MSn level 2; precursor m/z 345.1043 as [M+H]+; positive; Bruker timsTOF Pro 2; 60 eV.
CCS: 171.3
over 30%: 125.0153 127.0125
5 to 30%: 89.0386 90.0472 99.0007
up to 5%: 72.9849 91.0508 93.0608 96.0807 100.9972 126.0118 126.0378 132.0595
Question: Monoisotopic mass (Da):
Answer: 344.0961
Question: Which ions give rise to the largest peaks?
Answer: 125.0153 C7H6Cl+; 90.0472 C7H6+; 89.0386 C7H5+
Question: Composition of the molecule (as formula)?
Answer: C15H21ClN2O3S
Question: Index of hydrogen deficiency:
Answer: 6
Question: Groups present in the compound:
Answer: amide, sulfonamide, benzene ring, piperidine, aryl chloride
Question: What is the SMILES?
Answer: CC(=O)NCC1CCN(S(=O)(=O)Cc2ccccc2Cl)CC1
